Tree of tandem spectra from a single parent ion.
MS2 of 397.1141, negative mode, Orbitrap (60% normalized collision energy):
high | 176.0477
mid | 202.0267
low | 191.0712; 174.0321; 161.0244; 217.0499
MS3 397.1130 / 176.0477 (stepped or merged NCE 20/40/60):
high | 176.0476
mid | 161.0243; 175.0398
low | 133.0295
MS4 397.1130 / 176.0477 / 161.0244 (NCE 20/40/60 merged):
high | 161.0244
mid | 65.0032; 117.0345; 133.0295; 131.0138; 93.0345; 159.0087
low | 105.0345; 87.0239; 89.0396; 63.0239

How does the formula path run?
C18H21O10-, minus C8H13O7 gives C10H8O3-, minus CH3 gives C9H5O3-
{"adduct": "[M-H]-", "formula": "C18H22O10", "smiles": "COc1cc2occc2c(OC2OC(CO)C(O)C(O)C2O)c1CCC(=O)O"}
